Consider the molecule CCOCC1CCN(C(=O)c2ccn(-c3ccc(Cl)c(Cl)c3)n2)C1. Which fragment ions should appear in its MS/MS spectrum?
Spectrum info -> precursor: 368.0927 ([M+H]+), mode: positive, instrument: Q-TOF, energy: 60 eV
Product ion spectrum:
m/e: 176.014, 238.978, 149.004, 183.972, 175.007, 147.996, 144.961, 204.009, 114.034, 141.045, 140.038, 108.985
Rel. Int.: 100, 52, 7, 6, 6, 6, 5, 4, 4, 4, 3, 2
ann: -, C10H5Cl2N2O+, -, -, C9H4ClN2+, -, C6H3Cl2+, -, -, C9H5N2+, -, C6H2Cl+
Collision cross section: 188.7
